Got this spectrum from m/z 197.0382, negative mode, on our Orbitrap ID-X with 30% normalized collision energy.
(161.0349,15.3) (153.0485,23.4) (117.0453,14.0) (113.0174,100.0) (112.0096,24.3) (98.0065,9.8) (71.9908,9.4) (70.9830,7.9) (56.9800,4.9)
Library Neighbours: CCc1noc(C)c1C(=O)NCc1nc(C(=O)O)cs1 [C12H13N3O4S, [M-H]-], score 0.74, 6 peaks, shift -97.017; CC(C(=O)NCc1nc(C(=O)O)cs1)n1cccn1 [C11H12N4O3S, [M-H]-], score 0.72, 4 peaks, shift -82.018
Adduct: [M-H]-
Neutral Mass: 198.0463
Candidate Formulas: C6H12FO4P (-1.2 ppm), C5H8F2N2O4 (+1.3 ppm), C10H11ClO2 (+3.6 ppm), C8H10N2O2S (-4.2 ppm), C9H11O3P (+4.5 ppm); 6 CHNOPSFCl formulas within 5 ppm
Formula: C8H10N2O2S
Precursor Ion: C8H9N2O2S-
